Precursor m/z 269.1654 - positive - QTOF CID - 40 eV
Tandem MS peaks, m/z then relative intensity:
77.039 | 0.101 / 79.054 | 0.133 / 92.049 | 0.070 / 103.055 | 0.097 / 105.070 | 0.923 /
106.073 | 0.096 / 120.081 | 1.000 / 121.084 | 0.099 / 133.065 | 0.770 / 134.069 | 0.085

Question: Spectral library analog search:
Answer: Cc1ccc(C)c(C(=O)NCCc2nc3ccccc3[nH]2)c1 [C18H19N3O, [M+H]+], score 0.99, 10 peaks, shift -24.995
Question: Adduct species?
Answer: [M+H]+
Question: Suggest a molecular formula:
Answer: C17H20N2O
Question: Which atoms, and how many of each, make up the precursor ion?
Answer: C17H21N2O+
Question: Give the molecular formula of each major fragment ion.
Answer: 133.065 C9H9O+; 120.081 C8H10N+; 105.070 C8H9+; 103.055 C8H7+; 77.039 C6H5+
Question: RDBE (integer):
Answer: 9
Question: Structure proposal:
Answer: Cc1cc(C)cc(C(=O)NCCc2cccc(C)n2)c1
